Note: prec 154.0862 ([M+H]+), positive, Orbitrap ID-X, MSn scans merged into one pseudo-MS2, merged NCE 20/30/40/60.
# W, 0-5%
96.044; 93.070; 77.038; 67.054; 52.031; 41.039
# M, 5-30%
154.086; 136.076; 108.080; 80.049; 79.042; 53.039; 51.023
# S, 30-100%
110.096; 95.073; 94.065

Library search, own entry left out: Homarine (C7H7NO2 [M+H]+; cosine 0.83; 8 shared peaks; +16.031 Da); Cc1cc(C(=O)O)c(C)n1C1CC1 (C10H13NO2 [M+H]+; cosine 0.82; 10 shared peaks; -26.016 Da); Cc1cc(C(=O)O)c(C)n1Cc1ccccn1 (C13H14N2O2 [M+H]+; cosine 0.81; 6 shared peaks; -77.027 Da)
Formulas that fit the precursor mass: C8H11NO2 (-0.4 ppm)
Chemical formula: C8H11NO2
Which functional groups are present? carboxylic acid
In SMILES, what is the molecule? Cc1cc(C(=O)O)c(C)n1C
